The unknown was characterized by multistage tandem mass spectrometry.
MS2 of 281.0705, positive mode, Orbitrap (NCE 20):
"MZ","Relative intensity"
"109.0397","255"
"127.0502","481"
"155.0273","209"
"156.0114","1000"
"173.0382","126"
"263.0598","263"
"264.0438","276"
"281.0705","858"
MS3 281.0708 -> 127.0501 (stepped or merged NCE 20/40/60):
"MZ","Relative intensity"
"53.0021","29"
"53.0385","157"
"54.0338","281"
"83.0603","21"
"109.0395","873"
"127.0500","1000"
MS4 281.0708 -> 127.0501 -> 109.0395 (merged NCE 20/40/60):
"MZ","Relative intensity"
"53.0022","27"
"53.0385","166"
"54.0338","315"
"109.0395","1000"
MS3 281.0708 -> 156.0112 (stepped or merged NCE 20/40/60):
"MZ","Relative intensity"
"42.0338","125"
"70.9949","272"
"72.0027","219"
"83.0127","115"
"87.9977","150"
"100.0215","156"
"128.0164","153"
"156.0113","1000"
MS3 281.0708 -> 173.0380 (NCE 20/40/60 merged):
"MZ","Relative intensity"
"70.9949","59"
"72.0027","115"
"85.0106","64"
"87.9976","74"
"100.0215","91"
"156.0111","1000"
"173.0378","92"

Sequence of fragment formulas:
C11H13N4O3S+ -(C5H7N3O)-> C6H6NO2S+
C11H13N4O3S+ -(C5H4N2O)-> C6H9N2O2S+
{"adduct": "[M+H]+", "formula": "C11H12N4O3S", "smiles": "Cc1cc(C(=O)NCc2nc(C)c(C(=O)O)s2)n[nH]1", "name": "4-methyl-2-{[(5-methyl-1H-pyrazol-3-yl)formamido]methyl}-1,3-thiazole-5-carboxylic acid"}
